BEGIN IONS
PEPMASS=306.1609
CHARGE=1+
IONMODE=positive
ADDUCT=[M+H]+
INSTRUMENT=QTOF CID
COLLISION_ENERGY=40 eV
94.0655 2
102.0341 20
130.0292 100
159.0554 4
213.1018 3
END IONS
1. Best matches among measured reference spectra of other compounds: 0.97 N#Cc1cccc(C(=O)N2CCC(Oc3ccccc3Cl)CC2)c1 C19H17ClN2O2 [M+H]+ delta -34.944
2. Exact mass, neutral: 305.1528
3. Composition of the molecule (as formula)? C19H19N3O
4. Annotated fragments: 159.0554 C9H7N2O+, 130.0292 C8H4NO+, 102.0341 C7H4N+
5. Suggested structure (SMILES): c1cc(C#N)ccc1C(=O)N1CCC(Nc2ccccc2)CC1
6. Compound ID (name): 4-[4-(phenylamino)piperidine-1-carbonyl]benzonitrile
